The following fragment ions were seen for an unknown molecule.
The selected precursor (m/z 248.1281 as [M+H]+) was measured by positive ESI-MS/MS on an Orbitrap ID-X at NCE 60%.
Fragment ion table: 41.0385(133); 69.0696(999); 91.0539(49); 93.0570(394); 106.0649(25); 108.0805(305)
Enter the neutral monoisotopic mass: 247.1208
Ion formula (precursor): C14H18NO3+
What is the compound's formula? C14H17NO3
Degree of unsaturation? 7
Which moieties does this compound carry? carboxylic acid, amide, benzene ring
Propose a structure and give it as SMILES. Cc1cc(NC(=O)C2CCCC2)ccc1C(=O)O
